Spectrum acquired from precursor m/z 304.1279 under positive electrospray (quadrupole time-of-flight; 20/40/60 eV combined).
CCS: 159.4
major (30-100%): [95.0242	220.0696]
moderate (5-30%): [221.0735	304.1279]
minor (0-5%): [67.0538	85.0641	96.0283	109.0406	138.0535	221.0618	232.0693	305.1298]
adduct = [M+H]+
formula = C13H16F3N3O2
groups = amide; pyrazole; trifluoromethyl
smiles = O=C(c1ccnn1C1CCOCC1)N1CCC1C(F)(F)F
name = 1-(oxan-4-yl)-5-[2-(trifluoromethyl)azetidine-1-carbonyl]-1H-pyrazole
